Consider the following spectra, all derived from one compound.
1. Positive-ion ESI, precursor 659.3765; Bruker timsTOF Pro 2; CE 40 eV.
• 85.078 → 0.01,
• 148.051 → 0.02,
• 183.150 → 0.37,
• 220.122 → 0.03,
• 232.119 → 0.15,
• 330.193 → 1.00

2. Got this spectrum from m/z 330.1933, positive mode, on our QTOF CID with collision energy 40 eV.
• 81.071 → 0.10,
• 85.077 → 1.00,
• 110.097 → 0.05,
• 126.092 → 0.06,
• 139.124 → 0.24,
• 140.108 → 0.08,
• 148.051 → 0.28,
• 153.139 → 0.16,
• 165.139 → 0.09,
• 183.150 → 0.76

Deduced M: 329.1846 from 659.3765 as [2M+H]+, 329.1860 from 330.1933 as [M+H]+.
Formula	C17H23N5O2
Fragments	from the [M+H]+ precursor, 183.150 C10H19N2O+; 153.139 C9H17N2+; 148.051 C7H6N3O+; 139.124 C8H15N2+; 85.077 C4H9N2+
Smiles	c1ccc(-c2noc(CN3CCNCCC34CCOCC4)n2)nc1
